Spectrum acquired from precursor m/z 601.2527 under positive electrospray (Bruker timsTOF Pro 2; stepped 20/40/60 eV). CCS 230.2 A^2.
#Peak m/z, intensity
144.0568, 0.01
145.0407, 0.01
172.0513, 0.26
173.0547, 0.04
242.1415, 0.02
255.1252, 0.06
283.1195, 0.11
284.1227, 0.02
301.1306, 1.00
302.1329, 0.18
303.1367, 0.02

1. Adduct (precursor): [2M+H]+
2. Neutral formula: C15H16N4O3
3. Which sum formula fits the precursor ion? C30H33N8O6+
4. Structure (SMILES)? O=C(O)C1CCCN(C(=O)c2cccc(-n3cncn3)c2)C1
